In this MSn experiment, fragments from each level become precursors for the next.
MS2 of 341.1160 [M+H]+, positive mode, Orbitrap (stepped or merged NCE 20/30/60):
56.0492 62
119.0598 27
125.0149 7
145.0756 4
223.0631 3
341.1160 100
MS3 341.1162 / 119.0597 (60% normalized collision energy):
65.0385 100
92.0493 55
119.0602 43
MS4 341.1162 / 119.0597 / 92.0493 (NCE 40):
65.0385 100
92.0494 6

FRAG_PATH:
C18H18ClN4O+, minus C11H11ClN2O gives C7H7N2+, minus CHN gives C6H6N+
FORMULA	C18H17ClN4O
SMILES	O=C(NCc1ccc(Cl)cc1)N1CC(n2cnc3ccccc32)C1
